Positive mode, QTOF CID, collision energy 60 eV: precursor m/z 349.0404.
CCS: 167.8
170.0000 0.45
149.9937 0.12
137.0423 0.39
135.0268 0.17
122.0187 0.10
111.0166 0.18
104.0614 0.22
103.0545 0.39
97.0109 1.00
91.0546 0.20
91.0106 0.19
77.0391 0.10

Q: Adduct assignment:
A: [M+H]+
Q: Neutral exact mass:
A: 348.0326
Q: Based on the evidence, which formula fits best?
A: C12H11F3N4OS2
Q: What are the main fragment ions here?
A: 170.0000 C3H3F3N3S+; 149.9937 C3H2F2N3S+; 137.0423 C8H9S+; 135.0268 C8H7S+; 97.0109 C5H5S+
Q: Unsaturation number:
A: 8
Q: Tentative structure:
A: O=C(Nc1nnc(C(F)(F)F)s1)N1CCCC1c1cccs1
Q: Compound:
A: 2-(thiophen-2-yl)-N-[5-(trifluoromethyl)-1,3,4-thiadiazol-2-yl]pyrrolidine-1-carboxamide
